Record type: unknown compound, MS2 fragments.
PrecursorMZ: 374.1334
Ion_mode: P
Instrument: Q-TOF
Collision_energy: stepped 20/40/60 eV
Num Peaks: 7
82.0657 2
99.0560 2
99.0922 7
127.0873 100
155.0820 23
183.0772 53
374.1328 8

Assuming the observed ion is [M+H]+, M is 374.1334 - 1.0073 = 373.1261 Da.
Formula: C16H18F3N3O4, +3.2 ppm, RDBE 8 (one of 99 candidates at 10 ppm).
Breaking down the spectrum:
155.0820 C7H11N2O2+, loss of C9H8F3NO2
127.0873 C6H11N2O+, loss of C10H8F3NO3
99.0922 C5H11N2+, loss of C11H8F3NO4
Observed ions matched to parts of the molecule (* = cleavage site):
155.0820 *CN1CCN(CC)C(=O)C1=O
On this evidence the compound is 2-(4-ethyl-2,3-dioxopiperazin-1-yl)-N-[3-(2,2,2-trifluoroethoxy)phenyl]acetamide (C16H18F3N3O4), SMILES C(Oc1cccc(NC(=O)CN2CCN(CC)C(=O)C2=O)c1)C(F)(F)F.
